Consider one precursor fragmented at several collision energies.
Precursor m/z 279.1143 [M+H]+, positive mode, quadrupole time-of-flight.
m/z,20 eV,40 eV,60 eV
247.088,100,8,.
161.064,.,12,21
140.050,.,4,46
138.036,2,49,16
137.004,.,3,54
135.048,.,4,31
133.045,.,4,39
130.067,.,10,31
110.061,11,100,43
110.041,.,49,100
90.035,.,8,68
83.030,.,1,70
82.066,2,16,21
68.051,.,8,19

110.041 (C6H5FN+) becomes the base peak at high energy, while 247.088 (C13H12FN2O2+) holds that role at low energy.
FRAGMENTS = 247.088 C13H12FN2O2+; 140.050 C7H7FNO+; 138.036 C7H5FNO+; 137.004 C7H2FO2+; 135.048 C8H6FN+; 110.041 C6H5FN+; 82.066 C5H8N+; 68.051 C4H6N+
FORMULA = C14H15FN2O3
SMILES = COC(=O)c1ccc(F)c(NCc2c(C)noc2C)c1
